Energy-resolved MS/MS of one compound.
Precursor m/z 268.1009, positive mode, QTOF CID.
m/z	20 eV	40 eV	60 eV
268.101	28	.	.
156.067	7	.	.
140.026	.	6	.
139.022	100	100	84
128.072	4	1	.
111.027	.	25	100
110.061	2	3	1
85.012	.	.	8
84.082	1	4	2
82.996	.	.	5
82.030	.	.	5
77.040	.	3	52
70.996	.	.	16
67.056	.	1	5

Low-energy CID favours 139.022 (C7H7OS+), whereas high-energy CID favours 111.027 (C6H7S+).
adduct: [M+H]+
fragments: 139.022 C7H7OS+; 111.027 C6H7S+; 77.040 C6H5+
formula: C13H17NO3S
smiles: Cc1cc(C(=O)N2CCC(C(=O)O)CC2)c(C)s1
